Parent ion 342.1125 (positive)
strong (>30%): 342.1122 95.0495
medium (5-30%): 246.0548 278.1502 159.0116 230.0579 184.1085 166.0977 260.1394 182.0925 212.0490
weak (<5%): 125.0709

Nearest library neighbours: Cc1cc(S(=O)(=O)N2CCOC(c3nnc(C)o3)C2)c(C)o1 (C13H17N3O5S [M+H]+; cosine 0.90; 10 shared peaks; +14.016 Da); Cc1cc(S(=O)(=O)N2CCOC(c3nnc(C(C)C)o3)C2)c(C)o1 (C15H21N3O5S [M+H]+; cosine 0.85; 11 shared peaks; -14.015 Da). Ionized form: [M+H]+. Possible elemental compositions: C14H19N3O5S (+2.0 ppm), C12H21F2N3O2S2 (+2.6 ppm), C16H21Cl2N3O (-2.8 ppm); 76 CHNOPSFCl formulas within 10 ppm. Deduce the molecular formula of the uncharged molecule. C14H19N3O5S. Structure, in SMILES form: CCc1nnc(C2CN(S(=O)(=O)c3cc(C)oc3C)CCO2)o1. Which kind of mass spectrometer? Bruker timsTOF Pro 2. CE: 20 eV. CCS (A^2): 175.0.
